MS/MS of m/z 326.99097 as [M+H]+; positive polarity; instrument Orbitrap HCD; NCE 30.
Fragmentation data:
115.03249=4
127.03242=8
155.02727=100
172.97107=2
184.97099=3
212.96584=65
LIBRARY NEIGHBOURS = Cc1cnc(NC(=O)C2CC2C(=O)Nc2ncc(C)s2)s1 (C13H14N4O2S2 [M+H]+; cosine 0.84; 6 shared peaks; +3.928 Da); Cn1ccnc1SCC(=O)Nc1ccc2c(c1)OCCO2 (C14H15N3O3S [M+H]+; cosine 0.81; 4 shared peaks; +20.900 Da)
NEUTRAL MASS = 325.9837
FORMULA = C11H11BrN4OS
FRAGMENTS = 212.96584 C7H6BrN2O+, 155.02727 C6H7N2OS+, 127.03242 C5H7N2S+
SMILES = c1(SCC(=O)Nc2ccc(Br)cn2)nccn1C
NAME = N-(5-bromopyridin-2-yl)-2-[(1-methyl-1H-imidazol-2-yl)sulfanyl]acetamide
